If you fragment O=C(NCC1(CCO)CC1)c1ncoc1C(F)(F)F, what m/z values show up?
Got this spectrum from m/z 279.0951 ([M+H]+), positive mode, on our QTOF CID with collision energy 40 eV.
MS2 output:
69.069, Intensität 3
77.038, Intensität 2
79.054, Intensität 12
81.070, Intensität 12
99.081, Intensität 9
113.999, Intensität 8
121.003, Intensität 2
136.001, Intensität 6
161.015, Intensität 5
163.996, Intensität 100
181.022, Intensität 4
Ion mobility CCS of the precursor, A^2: 150.3
